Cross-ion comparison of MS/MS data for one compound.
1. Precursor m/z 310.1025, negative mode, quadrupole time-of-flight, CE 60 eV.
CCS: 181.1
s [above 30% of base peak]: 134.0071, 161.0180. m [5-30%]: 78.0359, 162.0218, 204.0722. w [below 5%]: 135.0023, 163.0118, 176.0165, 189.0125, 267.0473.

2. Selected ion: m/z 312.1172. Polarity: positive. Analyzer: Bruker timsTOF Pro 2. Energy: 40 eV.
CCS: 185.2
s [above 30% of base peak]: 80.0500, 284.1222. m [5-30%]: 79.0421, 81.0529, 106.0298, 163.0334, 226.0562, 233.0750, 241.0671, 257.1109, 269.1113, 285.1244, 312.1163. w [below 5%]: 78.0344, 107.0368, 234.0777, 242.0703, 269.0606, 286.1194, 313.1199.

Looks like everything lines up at 311.1098 from 310.1025 as [M-H]-; 311.1099 from 312.1172 as [M+H]+ neutral.
formula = C17H17N3OS
fragments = from the [M-H]- precursor, 267.0473 C14H9N3OS-, 204.0722 C11H12N2S-, 161.0180 C8H5N2S-, 134.0071 C7H4NS-, 78.0359 C5H4N-
smiles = CCCCc1ccc2nc(NC(=O)c3ccncc3)sc2c1
